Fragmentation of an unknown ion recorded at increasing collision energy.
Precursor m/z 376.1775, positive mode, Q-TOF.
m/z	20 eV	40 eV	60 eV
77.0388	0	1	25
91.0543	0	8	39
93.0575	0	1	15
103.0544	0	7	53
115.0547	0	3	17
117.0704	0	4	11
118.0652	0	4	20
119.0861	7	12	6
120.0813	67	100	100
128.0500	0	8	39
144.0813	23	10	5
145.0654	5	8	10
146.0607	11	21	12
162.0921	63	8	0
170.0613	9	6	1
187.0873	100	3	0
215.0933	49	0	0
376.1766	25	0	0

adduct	[M+H]+
fragments	215.0933 C11H11N4O+, 162.0921 C10H12NO+, 146.0607 C9H8NO+, 145.0654 C10H9O+, 144.0813 C10H10N+, 128.0500 C9H6N+, 120.0813 C8H10N+, 119.0861 C9H11+
formula	C21H21N5O2
smiles	n1nc(C(N)=O)cn1-c1ccc(C(C)NC(=O)c2ccc3c(c2)CCC3)cc1
